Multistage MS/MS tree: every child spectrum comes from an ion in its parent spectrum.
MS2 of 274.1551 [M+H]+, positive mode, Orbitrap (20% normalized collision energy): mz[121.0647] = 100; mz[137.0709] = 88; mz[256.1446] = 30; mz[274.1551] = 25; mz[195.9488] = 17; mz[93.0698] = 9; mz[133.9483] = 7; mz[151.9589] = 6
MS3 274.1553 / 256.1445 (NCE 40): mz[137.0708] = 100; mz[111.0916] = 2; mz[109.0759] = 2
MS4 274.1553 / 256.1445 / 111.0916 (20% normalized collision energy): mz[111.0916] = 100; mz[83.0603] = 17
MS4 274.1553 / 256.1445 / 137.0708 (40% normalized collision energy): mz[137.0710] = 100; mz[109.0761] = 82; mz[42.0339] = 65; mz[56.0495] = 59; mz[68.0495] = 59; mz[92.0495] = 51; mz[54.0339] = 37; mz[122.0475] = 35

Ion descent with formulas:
C15H20N3O2+, minus H2O gives C15H18N3O+, minus C9H7NO gives C6H11N2+
C15H20N3O2+, minus H2O gives C15H18N3O+, minus C8H9N gives C7H9N2O+
Which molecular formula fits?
C15H19N3O2
Inferred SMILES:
CCc1nn(C)cc1C(=O)NCc1ccc(CO)cc1
